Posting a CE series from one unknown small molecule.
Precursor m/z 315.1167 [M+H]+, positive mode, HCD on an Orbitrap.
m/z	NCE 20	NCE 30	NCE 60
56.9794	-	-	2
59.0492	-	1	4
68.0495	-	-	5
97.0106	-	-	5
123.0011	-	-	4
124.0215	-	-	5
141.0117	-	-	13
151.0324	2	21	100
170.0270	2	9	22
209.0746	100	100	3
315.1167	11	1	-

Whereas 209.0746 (C10H13N2OS+) is the most intense fragment under gentle conditions, 151.0324 (C7H7N2S+) prevails under harsh ones.
Formula	C17H18N2O2S
Smiles	CC1COc2ccccc2CN1C(=O)c1csc(C2CC2)n1
